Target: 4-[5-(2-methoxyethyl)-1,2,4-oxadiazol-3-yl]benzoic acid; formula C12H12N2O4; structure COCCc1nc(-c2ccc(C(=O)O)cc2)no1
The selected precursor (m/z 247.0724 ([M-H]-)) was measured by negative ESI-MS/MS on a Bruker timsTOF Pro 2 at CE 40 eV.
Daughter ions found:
95.025 34
116.037 6
127.051 100
172.065 3
CCS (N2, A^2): 178.1
